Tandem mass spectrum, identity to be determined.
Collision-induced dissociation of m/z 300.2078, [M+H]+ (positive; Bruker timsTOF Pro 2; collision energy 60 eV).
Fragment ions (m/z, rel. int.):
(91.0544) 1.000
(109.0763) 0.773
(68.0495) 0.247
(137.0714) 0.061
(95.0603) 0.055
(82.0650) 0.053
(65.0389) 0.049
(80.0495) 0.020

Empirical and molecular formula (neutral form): C18H25N3O. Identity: 2-(1,3-dimethyl-1H-pyrazol-4-yl)-N-methyl-N-(1-phenylbutan-2-yl)acetamide. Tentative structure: CCC(Cc1ccccc1)N(C)C(=O)Cc1cn(C)nc1C.
